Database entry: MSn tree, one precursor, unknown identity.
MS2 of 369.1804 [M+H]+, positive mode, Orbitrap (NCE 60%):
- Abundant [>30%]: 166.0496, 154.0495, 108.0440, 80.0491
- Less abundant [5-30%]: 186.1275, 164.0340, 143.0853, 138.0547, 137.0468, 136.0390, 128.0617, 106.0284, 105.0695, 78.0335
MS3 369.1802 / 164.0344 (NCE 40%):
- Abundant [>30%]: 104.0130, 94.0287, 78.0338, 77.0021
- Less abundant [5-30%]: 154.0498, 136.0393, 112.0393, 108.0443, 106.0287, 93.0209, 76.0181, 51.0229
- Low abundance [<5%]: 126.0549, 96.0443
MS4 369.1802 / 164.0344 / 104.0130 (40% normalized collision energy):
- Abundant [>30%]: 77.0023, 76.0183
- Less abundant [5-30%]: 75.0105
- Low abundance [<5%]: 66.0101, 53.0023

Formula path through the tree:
C21H25N2O4+, minus C13H19NO gives C8H6NO3+, minus C2H4O2 gives C6H2NO+
Q: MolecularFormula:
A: C21H24N2O4
Q: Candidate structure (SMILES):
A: COC(=O)c1cncc(C(=O)N2CCC(C(O)c3ccccc3C)CC2)c1
